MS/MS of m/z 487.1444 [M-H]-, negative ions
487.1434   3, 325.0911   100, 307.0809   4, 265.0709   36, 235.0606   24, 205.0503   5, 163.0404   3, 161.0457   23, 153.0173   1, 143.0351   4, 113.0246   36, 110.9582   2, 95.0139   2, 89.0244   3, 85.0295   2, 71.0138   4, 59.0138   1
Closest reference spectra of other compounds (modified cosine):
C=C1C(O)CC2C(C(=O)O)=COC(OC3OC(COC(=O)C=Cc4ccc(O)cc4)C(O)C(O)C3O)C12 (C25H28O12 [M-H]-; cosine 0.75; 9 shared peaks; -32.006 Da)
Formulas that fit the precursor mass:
C15H26F6N4O5S (-2.3 ppm), C19H27ClFN6O4P (+2.6 ppm), C21H28O13 (-2.7 ppm), C32H19F3N2 (+3.4 ppm), C16H25FN10O3S2 (-4.1 ppm); 197 CHNOPSFCl formulas within 5 ppm
Proposed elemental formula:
C21H28O13
Connectivity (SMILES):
OC1C(OC2C(O)OC(COC(=O)C=Cc3ccc(O)cc3)C(O)C2O)OC(CO)C(O)C1O
Which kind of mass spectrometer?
Orbitrap ID-X
CE:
NCE 15%
